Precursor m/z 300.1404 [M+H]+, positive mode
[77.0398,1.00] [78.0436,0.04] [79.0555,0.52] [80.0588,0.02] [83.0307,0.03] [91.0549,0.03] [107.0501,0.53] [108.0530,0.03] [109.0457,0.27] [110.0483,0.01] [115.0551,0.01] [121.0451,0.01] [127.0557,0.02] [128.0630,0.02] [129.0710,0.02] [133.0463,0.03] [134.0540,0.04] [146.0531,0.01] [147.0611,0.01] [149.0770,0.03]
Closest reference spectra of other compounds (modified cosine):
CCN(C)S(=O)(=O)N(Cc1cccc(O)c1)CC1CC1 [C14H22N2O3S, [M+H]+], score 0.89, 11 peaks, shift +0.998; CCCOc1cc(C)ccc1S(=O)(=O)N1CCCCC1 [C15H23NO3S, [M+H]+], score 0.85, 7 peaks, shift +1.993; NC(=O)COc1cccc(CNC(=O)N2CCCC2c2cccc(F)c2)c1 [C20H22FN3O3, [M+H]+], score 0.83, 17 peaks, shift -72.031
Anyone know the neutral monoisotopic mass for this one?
299.1322
Which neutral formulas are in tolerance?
C12H24Cl2FN3 (0.0 ppm), C13H21F4NS (+0.1 ppm), C18H18FNO2 (+3.2 ppm); 28 CHNOPSFCl formulas within 10 ppm
Elemental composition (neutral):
C18H18FNO2
Are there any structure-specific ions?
109.0457 = fluorobenzyl
Structure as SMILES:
O=C(Cc1ccccc1O)N1CCC(c2cccc(F)c2)C1
Instrument:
Bruker timsTOF Pro 2
Energy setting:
60 eV
Collision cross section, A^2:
170.6
